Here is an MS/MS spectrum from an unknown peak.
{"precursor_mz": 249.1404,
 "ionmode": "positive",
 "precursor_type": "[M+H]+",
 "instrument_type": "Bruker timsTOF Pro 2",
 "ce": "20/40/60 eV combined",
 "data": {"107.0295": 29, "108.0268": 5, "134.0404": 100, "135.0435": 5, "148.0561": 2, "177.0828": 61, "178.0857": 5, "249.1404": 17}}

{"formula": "C14H17FN2O", "smiles": "c1cc(C#N)cc(CN2CCOCC2(C)C)c1F"}
